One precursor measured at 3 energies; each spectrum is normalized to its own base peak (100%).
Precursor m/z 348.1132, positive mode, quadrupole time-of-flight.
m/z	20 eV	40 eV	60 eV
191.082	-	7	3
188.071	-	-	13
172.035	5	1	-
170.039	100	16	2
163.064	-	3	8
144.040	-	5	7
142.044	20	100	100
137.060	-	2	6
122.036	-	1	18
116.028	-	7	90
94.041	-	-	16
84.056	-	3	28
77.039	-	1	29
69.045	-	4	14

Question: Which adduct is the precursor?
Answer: [M+H]+
Question: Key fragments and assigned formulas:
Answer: 188.071 C11H10NO2+; 142.044 C5H8N3S+; 116.028 C3H6N3S+; 84.056 C3H6N3+; 77.039 C6H5+; 69.045 C3H5N2+
Question: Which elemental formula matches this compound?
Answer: C15H17N5O3S
Question: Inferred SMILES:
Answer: COc1ccc(-c2noc(C(C)Sc3nncn3C)n2)cc1OC
